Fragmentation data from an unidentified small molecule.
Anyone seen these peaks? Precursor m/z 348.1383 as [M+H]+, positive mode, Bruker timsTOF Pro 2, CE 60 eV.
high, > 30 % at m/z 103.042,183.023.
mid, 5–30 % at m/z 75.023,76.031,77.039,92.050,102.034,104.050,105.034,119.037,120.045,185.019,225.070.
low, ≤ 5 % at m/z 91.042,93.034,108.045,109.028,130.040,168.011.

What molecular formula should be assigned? C17H21N3O3S. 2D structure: CCN(C(=O)c1cccc(S(=O)(=O)NC(C)C)c1)c1ccncc1. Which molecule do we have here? N-ethyl-3-[(propan-2-yl)sulfamoyl]-N-(pyridin-4-yl)benzamide.
